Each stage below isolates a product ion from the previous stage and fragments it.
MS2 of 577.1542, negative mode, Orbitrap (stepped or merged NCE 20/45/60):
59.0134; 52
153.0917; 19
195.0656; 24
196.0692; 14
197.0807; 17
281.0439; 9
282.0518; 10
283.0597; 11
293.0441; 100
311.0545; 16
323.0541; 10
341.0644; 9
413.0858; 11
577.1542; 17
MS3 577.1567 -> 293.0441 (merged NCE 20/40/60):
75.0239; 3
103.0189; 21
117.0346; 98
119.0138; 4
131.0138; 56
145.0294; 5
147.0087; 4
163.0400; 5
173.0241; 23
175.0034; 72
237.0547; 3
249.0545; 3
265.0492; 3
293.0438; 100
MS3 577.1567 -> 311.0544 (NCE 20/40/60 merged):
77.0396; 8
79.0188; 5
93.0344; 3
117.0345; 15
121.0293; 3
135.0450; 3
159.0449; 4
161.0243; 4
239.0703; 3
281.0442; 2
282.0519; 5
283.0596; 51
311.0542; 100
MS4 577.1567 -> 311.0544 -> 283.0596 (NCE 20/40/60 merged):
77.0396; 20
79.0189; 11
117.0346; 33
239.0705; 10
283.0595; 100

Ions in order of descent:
C27H29O14- -(C10H20O9)-> C17H9O5-
C27H29O14- -(C10H18O8)-> C17H11O6- -(CO)-> C16H11O5-
adduct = [M-H]-
formula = C27H30O14
np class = Shikimates and Phenylpropanoids / Flavonoids
smiles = CC1OC(OC2C(c3c(O)cc4oc(-c5ccc(O)cc5)cc(=O)c4c3O)OC(CO)C(O)C2O)C(O)C(O)C1O
name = isovitexin 2''-O-rhamnoside
reported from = Tripterospermum japonicum, Tripterospermum chinense, Crataegus pinnatifida, Crataegus monogyna
